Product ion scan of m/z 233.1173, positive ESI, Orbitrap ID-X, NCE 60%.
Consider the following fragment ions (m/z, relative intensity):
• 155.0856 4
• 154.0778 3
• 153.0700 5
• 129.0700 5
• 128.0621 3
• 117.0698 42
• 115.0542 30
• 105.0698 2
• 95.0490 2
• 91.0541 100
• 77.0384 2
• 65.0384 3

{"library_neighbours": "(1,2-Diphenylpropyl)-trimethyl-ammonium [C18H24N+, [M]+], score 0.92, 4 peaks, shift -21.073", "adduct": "[M+H]+", "neutral_mass": "232.1099", "candidate_formulas": "C14H16O3 (+0.3 ppm), C12H18F2S (+1.3 ppm), C11H17FO4 (-4.6 ppm); 6 CHNOPSFCl formulas within 5 ppm", "formula": "C14H16O3", "precursor_ion": "C14H17O3+", "fragments": "117.0698 C9H9+; 115.0542 C9H7+; 91.0541 C7H7+", "class": "Phenylpropanoids and polyketides / Kavalactones", "np_class": "Shikimates and Phenylpropanoids / Styrylpyrones", "name": "Dihydrokavain", "smiles": "COC1=CC(=O)OC(CCc2ccccc2)C1"}
